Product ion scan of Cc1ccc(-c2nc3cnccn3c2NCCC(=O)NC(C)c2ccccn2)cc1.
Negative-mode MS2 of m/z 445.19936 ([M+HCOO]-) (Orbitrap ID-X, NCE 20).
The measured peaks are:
"idx","Ion m/z","I(rel) (%)","Annotation"
"1","399.19336","100","C23H23N6O-"
"2","44.99807","37",""
"3","163.08777","18","C9H11N2O-"
"4","223.09883","11","C13H11N4-"
